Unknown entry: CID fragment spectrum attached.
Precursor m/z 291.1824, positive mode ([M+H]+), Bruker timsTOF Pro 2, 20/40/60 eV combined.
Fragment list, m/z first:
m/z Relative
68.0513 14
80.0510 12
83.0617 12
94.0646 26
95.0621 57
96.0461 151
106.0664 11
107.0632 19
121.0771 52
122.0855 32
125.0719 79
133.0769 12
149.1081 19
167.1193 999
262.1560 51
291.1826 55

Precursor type [M+H]+; M(neutral) = 291.1824 - 1.0073 = 290.1751 Da.
Accurate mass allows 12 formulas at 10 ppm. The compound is C15H22N4O2 (+2.9 ppm, 7 rings plus double bonds).
Fragment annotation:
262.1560 C14H20N3O2+, loss of CH3N
167.1193 C9H15N2O+, loss of C6H8N2O
125.0719 C6H9N2O+, loss of C9H14N2O
122.0855 C7H10N2+, loss of C8H13N2O2
121.0771 C7H9N2+, loss of C8H14N2O2
96.0461 C5H6NO+, loss of C10H17N3O
95.0621 C5H7N2+, loss of C10H16N2O2
Our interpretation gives [(3-methyl-1,2-oxazol-4-yl)methyl]({[(2R,3S)-2-(1-methyl-1H-pyrazol-5-yl)oxan-3-yl]methyl})amine (C15H22N4O2): C(NCc1conc1C)C1CCCOC1c1ccnn1C
